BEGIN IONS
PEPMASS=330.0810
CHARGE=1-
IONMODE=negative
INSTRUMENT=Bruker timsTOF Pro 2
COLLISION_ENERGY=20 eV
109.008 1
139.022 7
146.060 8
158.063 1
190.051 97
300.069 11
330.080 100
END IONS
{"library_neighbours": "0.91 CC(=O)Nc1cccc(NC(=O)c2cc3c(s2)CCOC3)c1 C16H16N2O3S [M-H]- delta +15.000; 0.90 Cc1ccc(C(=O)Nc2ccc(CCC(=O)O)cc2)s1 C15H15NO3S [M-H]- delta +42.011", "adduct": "[M-H]-", "formula": "C17H17NO4S", "fragments": "300.069 C16H14NO3S-; 190.051 C10H8NO3-; 146.060 C9H8NO-", "smiles": "O=C(O)CCc1ccc(NC(=O)c2cc3c(s2)CCOC3)cc1", "name": "3-(4-{4H,6H,7H-thieno[3,2-c]pyran-2-amido}phenyl)propanoic acid"}
